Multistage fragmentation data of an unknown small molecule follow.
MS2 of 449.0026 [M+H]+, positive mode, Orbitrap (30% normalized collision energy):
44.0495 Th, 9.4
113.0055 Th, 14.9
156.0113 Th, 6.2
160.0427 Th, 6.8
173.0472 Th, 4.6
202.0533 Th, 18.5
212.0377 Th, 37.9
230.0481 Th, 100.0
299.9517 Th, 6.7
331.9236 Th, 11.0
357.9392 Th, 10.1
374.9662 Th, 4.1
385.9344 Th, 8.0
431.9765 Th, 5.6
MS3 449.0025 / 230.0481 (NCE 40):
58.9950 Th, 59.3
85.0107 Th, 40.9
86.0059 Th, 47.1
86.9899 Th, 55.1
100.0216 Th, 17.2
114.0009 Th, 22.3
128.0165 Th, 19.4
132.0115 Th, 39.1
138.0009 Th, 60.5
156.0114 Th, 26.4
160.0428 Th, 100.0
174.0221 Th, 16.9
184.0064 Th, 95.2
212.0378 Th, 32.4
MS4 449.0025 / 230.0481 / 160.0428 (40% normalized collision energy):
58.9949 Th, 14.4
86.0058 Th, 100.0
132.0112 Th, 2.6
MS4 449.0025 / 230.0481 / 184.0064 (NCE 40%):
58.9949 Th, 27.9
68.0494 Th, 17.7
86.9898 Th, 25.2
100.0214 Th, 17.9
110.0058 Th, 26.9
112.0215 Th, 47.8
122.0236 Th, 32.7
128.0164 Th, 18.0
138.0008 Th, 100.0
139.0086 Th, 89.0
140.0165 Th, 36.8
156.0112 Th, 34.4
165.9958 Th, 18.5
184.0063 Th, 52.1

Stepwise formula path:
C15H18IN2O4S+, minus C6H6IN gives C9H12NO4S+, minus C3H2O2 gives C6H10NO2S+
C15H18IN2O4S+, minus C6H6IN gives C9H12NO4S+, minus C2H6O gives C7H6NO3S+
Molecular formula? C15H17IN2O4S. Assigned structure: CCOC(=O)C(N)CSC1CC(=O)N(c2ccc(I)cc2)C1=O. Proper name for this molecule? ethyl S-[1-(4-iodophenyl)-2,5-dioxopyrrolidin-3-yl]cysteinate.
